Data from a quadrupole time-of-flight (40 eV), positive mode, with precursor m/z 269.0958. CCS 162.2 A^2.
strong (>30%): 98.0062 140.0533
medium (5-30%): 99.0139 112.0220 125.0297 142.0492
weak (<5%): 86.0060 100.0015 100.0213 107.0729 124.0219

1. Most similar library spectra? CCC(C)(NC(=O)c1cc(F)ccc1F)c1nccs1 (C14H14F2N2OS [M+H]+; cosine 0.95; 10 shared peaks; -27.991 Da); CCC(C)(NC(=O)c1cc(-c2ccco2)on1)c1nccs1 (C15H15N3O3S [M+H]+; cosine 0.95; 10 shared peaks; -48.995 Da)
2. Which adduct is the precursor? [M+H]+
3. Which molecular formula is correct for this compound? C12H16N2O3S
4. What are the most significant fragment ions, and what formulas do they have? 140.0533 C7H10NS+, 125.0297 C6H7NS+, 124.0219 C6H6NS+, 112.0220 C5H6NS+, 86.0060 C3H4NS+
5. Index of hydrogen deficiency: 6
6. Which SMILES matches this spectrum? CCC(C)(NC(=O)C1CC1C(=O)O)c1nccs1
7. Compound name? 2-{[2-(1,3-thiazol-2-yl)butan-2-yl]carbamoyl}cyclopropane-1-carboxylic acid
